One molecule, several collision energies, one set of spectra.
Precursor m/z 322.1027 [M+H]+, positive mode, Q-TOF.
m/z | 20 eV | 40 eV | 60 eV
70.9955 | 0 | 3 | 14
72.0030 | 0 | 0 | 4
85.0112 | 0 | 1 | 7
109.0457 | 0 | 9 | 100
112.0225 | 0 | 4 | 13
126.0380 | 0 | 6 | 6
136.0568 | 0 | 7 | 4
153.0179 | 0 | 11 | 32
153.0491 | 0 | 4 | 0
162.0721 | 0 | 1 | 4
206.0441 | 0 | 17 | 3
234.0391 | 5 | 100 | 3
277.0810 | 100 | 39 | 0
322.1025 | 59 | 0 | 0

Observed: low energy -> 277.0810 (C14H14FN2OS+) base peak; high energy -> 109.0457 (C7H6F+) base peak.
Question: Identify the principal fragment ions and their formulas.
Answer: 277.0810 C14H14FN2OS+, 234.0391 C12H9FNOS+, 206.0441 C11H9FNS+, 109.0457 C7H6F+
Question: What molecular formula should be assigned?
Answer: C15H16FN3O2S
Question: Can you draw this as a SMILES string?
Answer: Cc1nc(Cc2ccc(F)cc2)sc1C(=O)NC(C)C(N)=O
